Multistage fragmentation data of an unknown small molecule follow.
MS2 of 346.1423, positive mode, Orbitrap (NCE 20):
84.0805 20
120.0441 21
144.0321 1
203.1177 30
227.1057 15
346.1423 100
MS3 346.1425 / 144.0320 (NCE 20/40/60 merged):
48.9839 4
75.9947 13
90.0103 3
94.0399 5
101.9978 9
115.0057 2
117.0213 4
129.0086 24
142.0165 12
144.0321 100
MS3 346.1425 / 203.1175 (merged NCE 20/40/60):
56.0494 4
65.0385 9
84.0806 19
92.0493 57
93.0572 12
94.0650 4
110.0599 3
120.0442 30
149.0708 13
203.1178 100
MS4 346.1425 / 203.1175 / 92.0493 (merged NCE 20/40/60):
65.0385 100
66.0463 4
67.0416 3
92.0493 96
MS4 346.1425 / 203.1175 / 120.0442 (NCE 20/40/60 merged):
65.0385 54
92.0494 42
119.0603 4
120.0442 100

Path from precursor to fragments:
C17H21ClN5O+, minus C12H14N2O gives C5H7ClN3+
C17H21ClN5O+, minus C5H6ClN3 gives C12H15N2O+, minus C6H9NO gives C6H6N+
C17H21ClN5O+, minus C5H6ClN3 gives C12H15N2O+, minus C5H9N gives C7H6NO+
Question: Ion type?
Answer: [M+H]+
Question: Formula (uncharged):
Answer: C17H20ClN5O
Question: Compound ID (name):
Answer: 1-{4-[(5-chloropyrimidin-2-yl)(methyl)amino]piperidin-1-yl}-2-(pyridin-3-yl)ethan-1-one
Question: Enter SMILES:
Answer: n1cc(Cl)cnc1N(C)C1CCN(C(=O)Cc2cccnc2)CC1
